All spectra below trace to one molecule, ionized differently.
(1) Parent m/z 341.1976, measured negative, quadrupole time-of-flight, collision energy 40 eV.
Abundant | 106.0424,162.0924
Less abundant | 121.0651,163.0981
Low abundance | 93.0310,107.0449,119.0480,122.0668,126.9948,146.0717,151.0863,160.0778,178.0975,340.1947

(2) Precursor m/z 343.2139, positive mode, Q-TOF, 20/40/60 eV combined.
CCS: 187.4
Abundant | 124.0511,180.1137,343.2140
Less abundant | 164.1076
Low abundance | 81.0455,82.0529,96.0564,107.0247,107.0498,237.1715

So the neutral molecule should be 342.2049 from 341.1976 as [M-H]-, 342.2066 from 343.2139 as [M+H]+.
FORMULA: C19H26N4O2
FRAGMENTS: from the [M+H]+ precursor, 180.1137 C9H14N3O+; 164.1076 C10H14NO+; 124.0511 C5H6N3O+; 81.0455 C4H5N2+
SMILES: CCCCn1ncc(NC(=O)N2Cc3ccccc3OCC2C)c1C
